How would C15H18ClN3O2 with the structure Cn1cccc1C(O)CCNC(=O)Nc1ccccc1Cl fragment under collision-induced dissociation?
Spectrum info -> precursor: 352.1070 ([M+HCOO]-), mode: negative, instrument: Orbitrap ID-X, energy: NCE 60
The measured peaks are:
126.011 100
122.060 56
44.998 42
41.998 35
44.014 18
90.034 9
66.034 5
